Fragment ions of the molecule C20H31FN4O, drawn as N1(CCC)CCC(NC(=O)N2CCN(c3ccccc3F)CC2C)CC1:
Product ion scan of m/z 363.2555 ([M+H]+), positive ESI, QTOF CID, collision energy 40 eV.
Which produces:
Intense [30-100%]: 169.135 [C9H17N2O+] 126.129 [C8H16N+] | Moderate [5-30%]: 195.130 [C11H16FN2+] | Faint [0-5%]: 84.082 [C5H10N+] 152.088 [C9H11FN+] 124.113 [C8H14N+] 221.109 [C12H14FN2O+] 141.103 [C7H13N2O+]
Ion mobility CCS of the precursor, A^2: 194.2
